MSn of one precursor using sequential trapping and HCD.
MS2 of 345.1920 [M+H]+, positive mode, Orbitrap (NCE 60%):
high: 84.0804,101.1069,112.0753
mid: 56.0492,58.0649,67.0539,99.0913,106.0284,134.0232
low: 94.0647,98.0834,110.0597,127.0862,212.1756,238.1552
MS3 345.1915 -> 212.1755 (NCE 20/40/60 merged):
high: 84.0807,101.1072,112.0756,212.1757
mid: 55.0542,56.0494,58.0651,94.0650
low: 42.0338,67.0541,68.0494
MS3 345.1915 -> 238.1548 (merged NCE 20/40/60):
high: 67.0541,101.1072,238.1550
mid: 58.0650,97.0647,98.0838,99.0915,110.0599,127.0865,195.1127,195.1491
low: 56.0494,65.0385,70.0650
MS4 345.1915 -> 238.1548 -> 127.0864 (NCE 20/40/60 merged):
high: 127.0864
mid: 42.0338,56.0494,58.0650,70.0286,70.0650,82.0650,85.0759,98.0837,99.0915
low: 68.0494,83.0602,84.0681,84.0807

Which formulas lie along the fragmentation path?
C18H25N4O3+ -(C7H3NO2)-> C11H22N3O+
C18H25N4O3+ -(C6H5NO)-> C12H20N3O2+ -(C6H9NO)-> C6H11N2O+
Write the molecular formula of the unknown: C18H24N4O3. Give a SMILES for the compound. CN1CCN(C(=O)C2CCN(C(=O)c3cc4occc4[nH]3)CC2)CC1.
